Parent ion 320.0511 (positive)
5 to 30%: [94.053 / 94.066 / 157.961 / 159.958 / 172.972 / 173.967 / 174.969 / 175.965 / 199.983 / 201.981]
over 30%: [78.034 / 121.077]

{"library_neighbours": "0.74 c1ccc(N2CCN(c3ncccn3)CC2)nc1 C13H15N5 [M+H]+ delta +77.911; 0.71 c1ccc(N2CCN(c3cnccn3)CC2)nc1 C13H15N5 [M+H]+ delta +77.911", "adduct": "[M+H]+", "formula": "C13H14BrN5", "precursor_ion": "C13H15BrN5+", "fragments": "199.983 C6H7BrN3+; 173.967 C4H5BrN3+; 121.077 C7H9N2+; 94.053 C5H6N2+; 78.034 C5H4N+", "groups": "pyridine, piperazine, pyrimidine, aryl bromide", "smiles": "Brc1cnc(N2CCN(c3ccccn3)CC2)nc1", "instrument": "Bruker timsTOF Pro 2", "collision_energy": "60 eV", "ccs": "166.5"}
